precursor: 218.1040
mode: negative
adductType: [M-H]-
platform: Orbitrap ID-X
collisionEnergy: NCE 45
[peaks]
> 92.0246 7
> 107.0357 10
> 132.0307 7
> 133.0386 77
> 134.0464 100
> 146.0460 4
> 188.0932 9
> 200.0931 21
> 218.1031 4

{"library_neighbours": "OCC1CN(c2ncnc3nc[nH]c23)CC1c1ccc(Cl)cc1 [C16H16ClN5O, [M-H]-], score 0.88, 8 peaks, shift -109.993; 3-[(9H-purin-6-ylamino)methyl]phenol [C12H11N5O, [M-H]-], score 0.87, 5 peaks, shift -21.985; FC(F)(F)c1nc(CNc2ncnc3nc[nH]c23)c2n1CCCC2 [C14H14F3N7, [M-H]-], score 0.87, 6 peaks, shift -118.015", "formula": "C10H13N5O", "diagnostic_ions": "134.0464 = deprotonated adenine", "class": "Organoheterocyclic compounds > Imidazopyrimidines", "smiles": "CC(=CCNc1ncnc2nc[nH]c12)CO", "name": "trans-Zeatin", "reported_from": "Zea mays, Solanum lycopersicum, Arabidopsis thaliana, Agrobacterium tumefaciens and others"}
